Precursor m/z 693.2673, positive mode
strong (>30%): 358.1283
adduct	[2M+Na]+
formula	C18H17N5O2
instrument	Bruker timsTOF Pro 2
collision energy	40 eV
ccs	259.0
